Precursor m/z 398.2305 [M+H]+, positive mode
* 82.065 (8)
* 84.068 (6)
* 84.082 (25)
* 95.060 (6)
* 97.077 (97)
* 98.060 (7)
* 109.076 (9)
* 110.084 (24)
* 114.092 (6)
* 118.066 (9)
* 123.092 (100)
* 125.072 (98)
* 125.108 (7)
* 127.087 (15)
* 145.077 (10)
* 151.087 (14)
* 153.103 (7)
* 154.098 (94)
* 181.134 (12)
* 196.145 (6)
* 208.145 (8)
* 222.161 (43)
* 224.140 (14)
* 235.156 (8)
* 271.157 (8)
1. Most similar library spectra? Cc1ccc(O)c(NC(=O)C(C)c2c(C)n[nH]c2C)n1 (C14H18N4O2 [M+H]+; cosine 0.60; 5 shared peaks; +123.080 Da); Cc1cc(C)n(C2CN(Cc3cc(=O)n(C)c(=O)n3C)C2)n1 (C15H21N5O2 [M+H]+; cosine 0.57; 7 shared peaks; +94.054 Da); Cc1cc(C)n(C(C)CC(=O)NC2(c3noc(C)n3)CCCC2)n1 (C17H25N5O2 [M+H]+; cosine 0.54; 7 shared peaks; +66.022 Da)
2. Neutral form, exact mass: 397.2226
3. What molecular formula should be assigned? C20H27N7O2
4. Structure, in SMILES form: Cc1ccc(-c2nnn(CC(=O)N3CCN(CC(=O)N4CCCC4)CC3)n2)cc1
5. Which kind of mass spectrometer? Bruker timsTOF Pro 2
6. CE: 40 eV
7. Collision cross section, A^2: 202.1
